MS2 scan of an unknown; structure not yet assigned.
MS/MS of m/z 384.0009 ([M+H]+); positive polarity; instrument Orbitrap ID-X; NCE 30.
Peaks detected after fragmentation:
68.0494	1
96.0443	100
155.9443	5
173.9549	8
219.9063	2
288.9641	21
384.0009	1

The [M+H]+ assignment implies a neutral mass of 384.0009 - 1.0073 = 382.9936 Da.
Allowing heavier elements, C14H14BrN3O3S fits at -0.8 ppm (RDBE 9).
MS2 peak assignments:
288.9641 C9H10BrN2O2S+, loss of C5H5NO
155.9443 C5H3BrN+, loss of C9H12N2O3S
96.0443 C5H6NO+, loss of C9H9BrN2O2S
Final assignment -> 3-bromo-5-{[3-(pyridin-4-yloxy)pyrrolidin-1-yl]sulfonyl}pyridine, C14H14BrN3O3S, C1(Oc2ccncc2)CCN(S(=O)(=O)c2cncc(Br)c2)C1
